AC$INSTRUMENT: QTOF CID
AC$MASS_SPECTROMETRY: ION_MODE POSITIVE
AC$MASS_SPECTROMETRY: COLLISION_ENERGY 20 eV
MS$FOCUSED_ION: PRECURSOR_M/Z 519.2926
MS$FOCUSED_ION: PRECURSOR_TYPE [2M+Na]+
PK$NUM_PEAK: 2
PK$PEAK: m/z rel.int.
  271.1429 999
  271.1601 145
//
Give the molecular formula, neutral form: C14H20N2O2. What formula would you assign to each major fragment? 271.1429 C14H20N2NaO2+. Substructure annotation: amide, aniline nitrogen, benzene ring. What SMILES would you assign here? CNc1ccccc1C(=O)NCC1CCCOC1.
